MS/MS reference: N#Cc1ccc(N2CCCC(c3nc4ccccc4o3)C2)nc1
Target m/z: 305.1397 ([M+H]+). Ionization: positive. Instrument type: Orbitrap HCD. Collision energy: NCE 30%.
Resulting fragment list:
[158.0709, 2]
[160.0753, 13]
[174.0910, 2]
[186.0913, 100]
[186.1049, 31]
[305.1392, 21]
